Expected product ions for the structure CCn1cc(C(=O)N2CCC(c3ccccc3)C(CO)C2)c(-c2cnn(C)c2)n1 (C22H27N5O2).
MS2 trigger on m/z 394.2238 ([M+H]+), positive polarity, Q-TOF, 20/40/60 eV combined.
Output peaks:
MAJOR [>30%]: 203.094 [C10H11N4O+],175.062 [C8H7N4O+]
MODERATE [5-30%]: 394.225 [C22H28N5O2+],148.051 [C7H6N3O+]
MINOR [<5%]: 120.056 [C6H6N3+],134.036 [C6H4N3O+]
Ion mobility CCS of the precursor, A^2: 199.9
